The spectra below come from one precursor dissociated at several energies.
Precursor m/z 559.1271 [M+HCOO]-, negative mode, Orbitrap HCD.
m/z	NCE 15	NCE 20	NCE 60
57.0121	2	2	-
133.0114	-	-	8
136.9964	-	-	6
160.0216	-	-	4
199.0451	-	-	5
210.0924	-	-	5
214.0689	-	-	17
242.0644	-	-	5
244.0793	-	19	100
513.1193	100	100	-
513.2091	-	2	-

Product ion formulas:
513.1193 C25H20F3N4O3S-
Elemental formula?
C25H21F3N4O3S
Inferred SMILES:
O=C(NCC1(c2nc(-c3ccccc3)cs2)CCOCC1)c1cccc(-c2noc(C(F)(F)F)n2)c1
